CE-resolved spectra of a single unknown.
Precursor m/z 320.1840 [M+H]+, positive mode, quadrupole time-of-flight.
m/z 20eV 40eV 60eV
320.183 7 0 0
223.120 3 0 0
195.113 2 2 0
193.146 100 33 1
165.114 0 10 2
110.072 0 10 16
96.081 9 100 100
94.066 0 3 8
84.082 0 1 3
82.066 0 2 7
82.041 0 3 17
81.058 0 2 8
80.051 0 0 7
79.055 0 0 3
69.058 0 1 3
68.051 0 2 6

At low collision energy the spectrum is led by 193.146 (C10H17N4+); at high energy, 96.081 (C6H10N+) takes over.
Formula	C14H21N7O2
Smiles	CCn1ncnc1CN1CCCC(n2cc(C(=O)OC)nn2)C1
